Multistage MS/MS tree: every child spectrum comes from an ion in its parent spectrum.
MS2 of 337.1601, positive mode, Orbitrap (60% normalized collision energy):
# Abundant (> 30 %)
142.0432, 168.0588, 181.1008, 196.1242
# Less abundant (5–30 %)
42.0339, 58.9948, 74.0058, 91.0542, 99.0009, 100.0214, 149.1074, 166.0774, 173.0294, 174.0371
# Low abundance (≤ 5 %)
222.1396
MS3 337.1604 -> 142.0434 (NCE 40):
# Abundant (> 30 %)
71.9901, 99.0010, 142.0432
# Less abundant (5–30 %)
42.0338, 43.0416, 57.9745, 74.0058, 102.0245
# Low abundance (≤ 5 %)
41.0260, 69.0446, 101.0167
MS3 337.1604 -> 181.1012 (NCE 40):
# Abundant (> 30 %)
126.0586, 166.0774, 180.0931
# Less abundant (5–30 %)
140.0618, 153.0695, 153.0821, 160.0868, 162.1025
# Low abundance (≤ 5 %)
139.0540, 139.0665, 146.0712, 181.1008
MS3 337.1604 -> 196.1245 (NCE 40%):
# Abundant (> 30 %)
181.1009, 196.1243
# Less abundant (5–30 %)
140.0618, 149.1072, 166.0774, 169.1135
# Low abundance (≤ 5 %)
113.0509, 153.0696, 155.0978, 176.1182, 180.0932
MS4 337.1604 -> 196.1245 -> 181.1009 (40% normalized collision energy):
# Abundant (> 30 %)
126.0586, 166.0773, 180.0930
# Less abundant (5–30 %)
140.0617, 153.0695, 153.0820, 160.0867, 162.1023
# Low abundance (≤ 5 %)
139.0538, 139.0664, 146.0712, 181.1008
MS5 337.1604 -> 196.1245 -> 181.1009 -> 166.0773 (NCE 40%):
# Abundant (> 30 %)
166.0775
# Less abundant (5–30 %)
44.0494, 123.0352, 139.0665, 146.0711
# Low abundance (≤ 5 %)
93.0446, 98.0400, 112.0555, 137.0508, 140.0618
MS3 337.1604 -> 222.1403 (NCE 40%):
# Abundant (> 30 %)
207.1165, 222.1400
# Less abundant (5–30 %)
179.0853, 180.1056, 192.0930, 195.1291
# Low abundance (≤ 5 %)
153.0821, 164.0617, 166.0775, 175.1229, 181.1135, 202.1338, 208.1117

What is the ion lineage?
C15H22FN6S+ -(C10H14FN3)-> C5H8N3S+
C15H22FN6S+ -(C5H7N3S)-> C10H15FN3+ -(CH3)-> C9H12FN3+ -(CH3)-> C8H9FN3+
C15H22FN6S+ -(C3H5N3S)-> C12H17FN3+
Question: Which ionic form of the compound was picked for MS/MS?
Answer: [M+H]+
Question: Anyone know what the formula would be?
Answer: C15H21FN6S
Question: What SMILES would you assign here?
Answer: Cc1nnc(N2CCN(c3ncnc(C(C)(C)C)c3F)CC2)s1
